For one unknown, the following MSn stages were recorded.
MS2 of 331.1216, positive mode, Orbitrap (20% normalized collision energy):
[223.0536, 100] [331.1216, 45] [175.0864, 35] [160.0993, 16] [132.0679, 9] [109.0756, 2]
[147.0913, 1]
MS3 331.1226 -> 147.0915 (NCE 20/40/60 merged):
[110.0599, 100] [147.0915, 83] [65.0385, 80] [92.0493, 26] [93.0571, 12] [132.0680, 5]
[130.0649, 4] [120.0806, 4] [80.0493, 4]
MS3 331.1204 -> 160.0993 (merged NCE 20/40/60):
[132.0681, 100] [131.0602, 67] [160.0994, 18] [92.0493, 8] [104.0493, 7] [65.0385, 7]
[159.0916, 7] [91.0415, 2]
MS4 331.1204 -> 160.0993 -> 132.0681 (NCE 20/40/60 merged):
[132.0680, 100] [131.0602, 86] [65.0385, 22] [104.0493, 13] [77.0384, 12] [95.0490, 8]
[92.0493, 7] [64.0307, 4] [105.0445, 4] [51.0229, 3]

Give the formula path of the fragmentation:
C16H19N4O2S+ -(C7H8N2O2S)-> C9H11N2+
C16H19N4O2S+ -(C6H7N2O2S)-> C10H12N2+ -(C2H4)-> C8H8N2+
- Adduct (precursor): [M+H]+
- What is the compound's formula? C16H18N4O2S
- Give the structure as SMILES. Cc1nc2n(c(=O)c1C)C(CC(=O)NCc1ccccn1)CS2
